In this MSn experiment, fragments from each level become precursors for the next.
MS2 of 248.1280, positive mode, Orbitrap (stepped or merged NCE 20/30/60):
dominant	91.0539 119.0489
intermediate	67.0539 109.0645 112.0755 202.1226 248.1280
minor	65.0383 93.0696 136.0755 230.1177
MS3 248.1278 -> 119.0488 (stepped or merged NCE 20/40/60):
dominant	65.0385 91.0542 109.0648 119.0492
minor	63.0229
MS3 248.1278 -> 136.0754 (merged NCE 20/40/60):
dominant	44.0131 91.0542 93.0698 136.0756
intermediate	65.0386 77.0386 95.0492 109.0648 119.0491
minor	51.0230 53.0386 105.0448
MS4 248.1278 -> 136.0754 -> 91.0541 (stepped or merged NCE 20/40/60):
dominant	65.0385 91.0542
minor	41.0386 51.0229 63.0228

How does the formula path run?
C14H18NO3+ -(C6H11NO2)-> C8H7O+
C14H18NO3+ -(C6H8O2)-> C8H10NO+ -(CH3NO)-> C7H7+
{"adduct": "[M+H]+", "formula": "C14H17NO3", "smiles": "Cc1cccc(C(=O)NC2CCC(C(=O)O)C2)c1"}
